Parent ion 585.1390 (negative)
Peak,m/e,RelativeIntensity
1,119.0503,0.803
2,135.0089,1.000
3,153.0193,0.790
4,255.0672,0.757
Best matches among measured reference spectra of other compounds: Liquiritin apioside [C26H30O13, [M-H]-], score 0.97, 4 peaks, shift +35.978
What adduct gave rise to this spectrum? [M+Cl]-
Enter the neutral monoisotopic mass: 550.1686
Elemental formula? C26H30O13
Determine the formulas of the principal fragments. 255.0672 C15H11O4-; 153.0193 C7H5O4-; 135.0089 C7H3O3-; 119.0503 C8H7O-
What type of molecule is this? Phenylpropanoids and polyketides > Flavonoids
Structural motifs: ketone; phenol; alcohol; glycoside; benzene ring
What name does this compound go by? Isoliquiritin apioside
Structure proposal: O=C(C=Cc1ccc(OC2OC(CO)C(O)C(O)C2OC2OCC(O)(CO)C2O)cc1)c1ccc(O)cc1O
Producer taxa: Glycyrrhiza uralensis, Glycyrrhiza inflata, Glycyrrhiza glabra, Glycyrrhiza aspera
Instrument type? Orbitrap ID-X
CE: NCE 60
